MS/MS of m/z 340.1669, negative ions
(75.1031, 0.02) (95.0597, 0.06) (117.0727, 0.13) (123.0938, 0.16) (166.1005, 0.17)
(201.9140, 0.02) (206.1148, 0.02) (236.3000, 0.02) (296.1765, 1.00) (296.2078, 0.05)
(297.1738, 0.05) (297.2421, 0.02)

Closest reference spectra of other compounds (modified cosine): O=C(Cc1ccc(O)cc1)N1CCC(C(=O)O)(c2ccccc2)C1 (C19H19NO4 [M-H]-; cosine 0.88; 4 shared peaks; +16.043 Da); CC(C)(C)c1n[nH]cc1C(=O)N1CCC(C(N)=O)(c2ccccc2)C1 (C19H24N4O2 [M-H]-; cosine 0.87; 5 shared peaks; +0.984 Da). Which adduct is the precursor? [M-H]-. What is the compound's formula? C19H23N3O3. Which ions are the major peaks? 296.1765 C18H22N3O-, 166.1005 C8H12N3O-, 123.0938 C7H11N2-, 117.0727 C9H9-. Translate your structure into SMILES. CCn1nc(C)c(C(=O)N2CCC(C(=O)O)(c3ccccc3)C2)c1C. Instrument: Bruker timsTOF Pro 2. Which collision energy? stepped 20/40/60 eV. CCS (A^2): 260.1.
